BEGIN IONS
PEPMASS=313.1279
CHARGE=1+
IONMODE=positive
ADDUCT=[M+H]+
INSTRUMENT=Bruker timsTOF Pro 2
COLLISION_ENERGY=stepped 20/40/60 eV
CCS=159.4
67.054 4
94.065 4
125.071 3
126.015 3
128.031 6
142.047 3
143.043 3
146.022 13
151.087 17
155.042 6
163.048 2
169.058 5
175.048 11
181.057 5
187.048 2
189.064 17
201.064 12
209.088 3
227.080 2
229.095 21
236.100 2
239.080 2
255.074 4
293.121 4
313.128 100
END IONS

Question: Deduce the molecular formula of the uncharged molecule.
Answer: C14H15F3N4O
Question: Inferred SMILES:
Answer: Cc1noc(C2CCCN(c3cccc(C(F)(F)F)n3)C2)n1
